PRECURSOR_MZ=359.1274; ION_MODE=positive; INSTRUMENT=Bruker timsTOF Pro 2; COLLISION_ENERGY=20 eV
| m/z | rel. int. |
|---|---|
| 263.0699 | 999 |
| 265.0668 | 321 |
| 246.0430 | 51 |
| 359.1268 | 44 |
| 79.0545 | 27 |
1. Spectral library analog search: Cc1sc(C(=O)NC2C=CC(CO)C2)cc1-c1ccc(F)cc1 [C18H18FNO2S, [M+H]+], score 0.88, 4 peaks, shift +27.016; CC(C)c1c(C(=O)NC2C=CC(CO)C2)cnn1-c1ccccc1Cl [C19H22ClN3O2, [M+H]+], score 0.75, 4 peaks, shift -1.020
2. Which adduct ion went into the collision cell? [M+H]+
3. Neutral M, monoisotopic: 358.1197
4. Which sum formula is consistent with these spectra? C18H19ClN4O2
5. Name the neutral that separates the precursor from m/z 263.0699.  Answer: C6H8O
6. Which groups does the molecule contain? amide; alcohol; benzene ring; aryl chloride
7. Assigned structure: O=C(NC1C=CC(CO)C1)c1nc(C2CC2)n(-c2ccccc2Cl)n1
